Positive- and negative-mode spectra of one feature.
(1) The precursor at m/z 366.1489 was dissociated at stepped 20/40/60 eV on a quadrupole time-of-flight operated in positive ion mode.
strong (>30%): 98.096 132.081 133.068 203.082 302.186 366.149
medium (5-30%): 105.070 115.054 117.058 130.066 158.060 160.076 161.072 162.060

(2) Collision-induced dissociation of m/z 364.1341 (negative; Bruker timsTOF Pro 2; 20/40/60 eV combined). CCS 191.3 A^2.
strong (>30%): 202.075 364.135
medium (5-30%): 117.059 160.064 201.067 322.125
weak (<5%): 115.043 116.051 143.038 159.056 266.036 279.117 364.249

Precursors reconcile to 365.1416 from 366.1489 as [M+H]+; 365.1414 from 364.1341 as [M-H]-.
1. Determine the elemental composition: C17H23N3O4S
2. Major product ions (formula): from the [M+H]+ precursor, 203.082 C11H11N2O2+, 160.076 C10H10NO+, 132.081 C9H10N+, 105.070 C8H9+, 98.096 C6H12N+
3. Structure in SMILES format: CC1CCCN(S(=O)(=O)Nc2ccc(C3CC(=O)NC(=O)C3)cc2)C1
